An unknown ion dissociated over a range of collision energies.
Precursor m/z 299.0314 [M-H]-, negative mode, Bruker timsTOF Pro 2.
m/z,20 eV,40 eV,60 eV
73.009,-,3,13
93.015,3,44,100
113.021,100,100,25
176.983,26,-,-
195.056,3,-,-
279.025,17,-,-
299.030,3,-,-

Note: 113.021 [C6H3F2-] is the top peak at low CE, replaced by 93.015 [C6H2F-] once the energy is high.
Question: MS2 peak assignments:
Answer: 279.025 C12H8FN2O3S-, 176.983 C6H3F2O2S-, 113.021 C6H3F2-, 93.015 C6H2F-, 73.009 C6H-
Question: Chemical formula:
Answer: C12H10F2N2O3S
Question: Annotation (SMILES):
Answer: Cc1ccc(NS(=O)(=O)c2c(F)cccc2F)c(O)n1
